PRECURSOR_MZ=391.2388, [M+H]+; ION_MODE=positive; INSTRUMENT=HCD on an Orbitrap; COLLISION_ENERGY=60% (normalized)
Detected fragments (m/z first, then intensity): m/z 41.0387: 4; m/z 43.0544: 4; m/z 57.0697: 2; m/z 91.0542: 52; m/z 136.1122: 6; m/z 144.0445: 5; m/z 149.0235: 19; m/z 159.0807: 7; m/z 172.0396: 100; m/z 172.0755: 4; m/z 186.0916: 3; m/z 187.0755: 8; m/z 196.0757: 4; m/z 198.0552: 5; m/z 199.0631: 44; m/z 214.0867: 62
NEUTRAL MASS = 390.2307
DIAGNOSTIC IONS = 91.0542 = benzyl/tropylium
FORMULA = C25H30N2O2
SMILES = CC(C)c1cc(C=C(C#N)C(=O)NCCCc2ccccc2)cc(C(C)C)c1O
